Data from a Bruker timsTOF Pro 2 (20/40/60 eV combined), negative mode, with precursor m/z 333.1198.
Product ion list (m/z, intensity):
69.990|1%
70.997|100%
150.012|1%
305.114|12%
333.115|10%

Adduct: [M-H]-
Neutral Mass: 334.1264
Candidate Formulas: C13H20F2N4O2S (-1.3 ppm), C16H19FN4OS (+2.1 ppm), C11H22N6O2S2 (+7.5 ppm); 61 CHNOPSFCl formulas within 10 ppm
Formula: C16H19FN4OS
Smiles: C1C(NC(=O)c2snnc2C)CCCN1c1cc(C)ccc1F
